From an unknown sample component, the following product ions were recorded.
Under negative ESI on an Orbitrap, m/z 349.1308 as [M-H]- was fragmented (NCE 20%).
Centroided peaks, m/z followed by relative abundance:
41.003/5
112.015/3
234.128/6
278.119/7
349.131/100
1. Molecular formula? C19H18N4O3
2. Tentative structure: c1ccccc1C(CCNC(=O)c1n[nH]c(=O)[nH]c1=O)c1ccccc1
3. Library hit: N-(3,3-diphenylpropyl)-3,5-dioxo-2,3,4,5-tetrahydro-1,2,4-triazine-6-carboxamide
